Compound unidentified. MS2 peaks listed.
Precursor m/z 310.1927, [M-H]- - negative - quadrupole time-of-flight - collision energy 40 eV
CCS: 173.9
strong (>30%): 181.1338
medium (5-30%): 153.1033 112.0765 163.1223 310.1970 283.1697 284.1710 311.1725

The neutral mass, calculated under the [M-H]- assumption, is 310.1927 + 1.0073 = 311.2000 Da.
Mass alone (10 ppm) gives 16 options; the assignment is C19H25N3O, error +0.7 ppm, RDBE 9.
Top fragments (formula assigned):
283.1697 C17H21N3O-, loss of C2H3
181.1338 C10H17N2O-, loss of C9H7N
163.1223 C10H15N2-, loss of C9H9NO
153.1033 C8H13N2O-, loss of C11H11N
112.0765 C6H10NO-, loss of C13H14N2
Fragmentation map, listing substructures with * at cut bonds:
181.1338 *CC(=O)NC1CCN(C2CC2)CC1
153.1033 *CCC(=O)NC1CCN(*)CC1
The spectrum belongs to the C19H25N3O compound C1CC1N1CCC(NC(=O)CCc2c[nH]c3ccccc23)CC1.
